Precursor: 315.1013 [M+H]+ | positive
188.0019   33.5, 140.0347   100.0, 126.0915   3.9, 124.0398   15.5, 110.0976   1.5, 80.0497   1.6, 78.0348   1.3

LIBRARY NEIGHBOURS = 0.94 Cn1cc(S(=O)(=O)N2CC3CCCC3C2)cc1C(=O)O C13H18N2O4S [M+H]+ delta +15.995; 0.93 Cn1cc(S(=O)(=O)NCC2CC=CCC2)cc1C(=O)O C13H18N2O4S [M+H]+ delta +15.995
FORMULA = C13H18N2O5S
FRAGMENTS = 188.0019 C6H6NO4S+, 126.0915 C7H12NO+, 124.0398 C6H6NO2+
GROUPS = carboxylic acid; sulfonamide; pyrrolidine
SMILES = Cn1cc(S(=O)(=O)N2CCC3(CCOC3)C2)cc1C(=O)O
INSTRUMENT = Bruker timsTOF Pro 2
COLLISION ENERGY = 40 eV
CCS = 169.8
